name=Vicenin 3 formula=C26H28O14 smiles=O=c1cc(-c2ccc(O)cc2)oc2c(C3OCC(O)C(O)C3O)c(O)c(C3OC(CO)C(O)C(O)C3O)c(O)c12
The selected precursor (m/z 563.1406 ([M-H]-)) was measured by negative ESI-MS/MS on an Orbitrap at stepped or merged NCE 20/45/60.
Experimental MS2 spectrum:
353.065 ... 999
383.076 ... 508
297.075 ... 459
563.141 ... 435
325.071 ... 317
443.097 ... 186
296.068 ... 149
365.065 ... 135
323.055 ... 117
311.055 ... 112
337.071 ... 100
473.108 ... 74
